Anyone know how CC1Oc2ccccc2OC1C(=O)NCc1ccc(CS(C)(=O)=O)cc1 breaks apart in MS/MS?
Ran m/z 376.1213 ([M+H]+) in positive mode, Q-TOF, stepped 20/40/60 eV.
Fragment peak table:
#mz, norm. int., Annotation
91.0545, 0.09, C7H7+
103.0542, 0.04, C8H7+
104.0621, 0.30, C8H8+
107.0488, 0.03, C7H7O+
109.0288, 0.10, C6H5O2+
119.0493, 0.04, C8H7O+
119.0733, 0.28, C8H9N+
121.0293, 0.04, C7H5O2+
146.0612, 0.03, C9H8NO+
149.0601, 0.33, C9H9O2+
183.0481, 0.14, C9H11O2S+
188.1082, 0.03, C12H14NO+
251.1051, 0.06, C17H15O2+
268.1315, 0.06, C17H18NO2+
296.1281, 1.00, C18H18NO3+
376.1218, 0.04, C19H22NO5S+
Ion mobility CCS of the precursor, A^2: 185.2
